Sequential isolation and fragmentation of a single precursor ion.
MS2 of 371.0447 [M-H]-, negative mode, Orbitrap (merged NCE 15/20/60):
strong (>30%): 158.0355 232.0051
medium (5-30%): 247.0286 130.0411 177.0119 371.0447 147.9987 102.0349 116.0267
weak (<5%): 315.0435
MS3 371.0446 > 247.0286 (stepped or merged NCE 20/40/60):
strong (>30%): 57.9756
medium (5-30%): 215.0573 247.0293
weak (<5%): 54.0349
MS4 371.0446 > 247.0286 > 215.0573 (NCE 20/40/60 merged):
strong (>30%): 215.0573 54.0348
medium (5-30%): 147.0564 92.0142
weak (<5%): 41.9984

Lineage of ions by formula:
C16H11N4O5S- -(C6H4O3)-> C10H7N4O2S- -(S)-> C10H7N4O2-
Question: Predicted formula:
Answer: C16H12N4O5S
Question: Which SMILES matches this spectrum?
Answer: c1coc(-c2cc3c(=O)[nH]nc(SCc4ccc(C(=O)OC)o4)n3n2)c1
Question: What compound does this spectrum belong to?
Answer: METHYL 5-({[2-(FURAN-2-YL)-4-OXO-4H,5H-PYRAZOLO[1,5-D][1,2,4]TRIAZIN-7-YL]SULFANYL}METHYL)FURAN-2-CARBOXYLATE
